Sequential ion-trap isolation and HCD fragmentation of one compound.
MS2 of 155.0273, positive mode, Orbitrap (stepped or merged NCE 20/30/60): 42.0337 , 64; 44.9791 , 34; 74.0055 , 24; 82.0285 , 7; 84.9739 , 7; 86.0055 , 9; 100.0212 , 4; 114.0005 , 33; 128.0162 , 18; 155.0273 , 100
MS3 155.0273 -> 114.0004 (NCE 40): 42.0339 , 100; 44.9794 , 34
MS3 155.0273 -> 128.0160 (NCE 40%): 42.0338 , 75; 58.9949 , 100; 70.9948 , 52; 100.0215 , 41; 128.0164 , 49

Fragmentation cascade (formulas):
C6H7N2OS+ -(C2H3N)-> C4H4NOS+
C6H7N2OS+ -(CHN)-> C5H6NOS+
Name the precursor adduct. [M+H-H2O]+
Formula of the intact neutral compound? C6H8N2O2S
Structure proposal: CNc1snc(C)c1C(=O)O
